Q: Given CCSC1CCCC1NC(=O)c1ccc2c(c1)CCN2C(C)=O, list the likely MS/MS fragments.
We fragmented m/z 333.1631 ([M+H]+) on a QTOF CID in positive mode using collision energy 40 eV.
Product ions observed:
118.0654   0.068; 146.0606   1.000
188.0713   0.415
